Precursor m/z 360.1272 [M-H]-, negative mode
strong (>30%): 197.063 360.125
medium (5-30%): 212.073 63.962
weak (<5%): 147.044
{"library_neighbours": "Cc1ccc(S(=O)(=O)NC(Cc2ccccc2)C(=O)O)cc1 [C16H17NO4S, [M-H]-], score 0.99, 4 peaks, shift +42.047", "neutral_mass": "361.1348", "formula": "C19H23NO4S", "smiles": "Cc1cc(C)c(C)c(S(=O)(=O)NC(Cc2ccccc2)C(=O)O)c1C", "name": "((2,3,5,6-tetramethylphenyl)sulfonyl)phenylalanine", "instrument": "Orbitrap ID-X", "collision_energy": "NCE 20"}
